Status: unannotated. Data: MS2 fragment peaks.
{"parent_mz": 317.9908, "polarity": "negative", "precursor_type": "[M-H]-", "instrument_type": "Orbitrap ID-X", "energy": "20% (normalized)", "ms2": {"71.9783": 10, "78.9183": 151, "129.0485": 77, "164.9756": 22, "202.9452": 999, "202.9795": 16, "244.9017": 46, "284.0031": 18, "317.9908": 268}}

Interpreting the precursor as [M-H]- gives M = 317.9908 + 1.0073, i.e. 318.9981 Da.
Elemental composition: C10H14BrN3O2S, -2.9 ppm, RDBE 5.
Proposed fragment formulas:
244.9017 C6H2BrN2O2S-, loss of C4H11N
202.9452 C5H4BrN2O2-, loss of C5H9NS
129.0485 C5H9N2S-, loss of C5H4BrNO2
78.9183 Br-, loss of C10H13N3O2S; bromide
Annotated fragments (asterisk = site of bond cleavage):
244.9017 *C(=S)NNC(=O)c1ccc(Br)o1
202.9452 *NNC(=O)c1ccc(Br)o1
129.0485 *NC(=S)NCC(C)C
Annotation: CC(C)CNC(=S)NNC(=O)c1ccc(Br)o1, C10H14BrN3O2S
